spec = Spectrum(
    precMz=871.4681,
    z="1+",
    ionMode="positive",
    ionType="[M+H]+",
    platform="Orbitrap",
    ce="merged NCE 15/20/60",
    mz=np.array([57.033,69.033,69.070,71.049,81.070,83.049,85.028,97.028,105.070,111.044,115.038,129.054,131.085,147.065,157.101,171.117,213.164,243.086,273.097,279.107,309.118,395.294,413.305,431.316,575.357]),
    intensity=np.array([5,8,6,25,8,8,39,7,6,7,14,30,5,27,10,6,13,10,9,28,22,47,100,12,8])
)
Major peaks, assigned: 413.305 C27H41O3+, 395.294 C27H39O2+, 147.065 C6H11O4+, 129.054 C6H9O3+, 85.028 C4H5O2+
Based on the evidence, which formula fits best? C44H70O17
Any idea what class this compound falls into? Lipids and lipid-like molecules / Steroids and steroid derivatives
Best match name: PolyphyllinH
Structure, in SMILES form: CC1CCC2(OC1)OC1CC3C4CC=C5CC(OC6OC(CO)C(OC7OC(CO)C(O)C7O)C(O)C6OC6OC(C)C(O)C(O)C6O)CCC5(C)C4CCC3(C)C1(O)C2C
